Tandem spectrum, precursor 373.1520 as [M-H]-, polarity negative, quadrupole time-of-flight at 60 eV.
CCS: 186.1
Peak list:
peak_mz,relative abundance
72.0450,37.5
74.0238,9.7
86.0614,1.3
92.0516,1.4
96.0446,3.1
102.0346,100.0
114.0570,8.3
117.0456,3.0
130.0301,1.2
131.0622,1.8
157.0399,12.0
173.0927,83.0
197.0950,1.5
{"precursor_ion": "C18H21N4O5-", "fragments": "173.0927 C7H13N2O3-; 157.0399 C9H5N2O-; 102.0346 C7H4N-; 74.0238 C2H4NO2-; 72.0450 C3H6NO-", "formula": "C18H22N4O5", "smiles": "CC(=O)N(CC(=O)O)CC1CN(C(=O)Cc2cnn3ccccc23)CCO1", "name": "2-(N-{[4-(2-{pyrazolo[1,5-a]pyridin-3-yl}acetyl)morpholin-2-yl]methyl}acetamido)acetic acid"}
